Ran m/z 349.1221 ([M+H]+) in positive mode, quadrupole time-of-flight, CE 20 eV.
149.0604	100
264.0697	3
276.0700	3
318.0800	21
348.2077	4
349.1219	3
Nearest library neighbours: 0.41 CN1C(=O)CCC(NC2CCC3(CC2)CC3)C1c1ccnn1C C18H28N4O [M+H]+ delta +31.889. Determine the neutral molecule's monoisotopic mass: 348.1144. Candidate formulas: C17H20N2O4S (+1.3 ppm), C12H15F3N6O3 (-2.7 ppm), C20H19F3S (-3.3 ppm), C21H12N6 (+7.1 ppm), C13H26ClFO5S (-7.3 ppm); 93 CHNOPSFCl formulas within 10 ppm. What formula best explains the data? C17H20N2O4S. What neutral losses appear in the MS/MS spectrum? CH5N (methylamine) to 318.0800. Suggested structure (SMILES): N(C)(Cc1ccc2c(c1)OCCO2)C(=O)CCn1c(C)csc1=O.
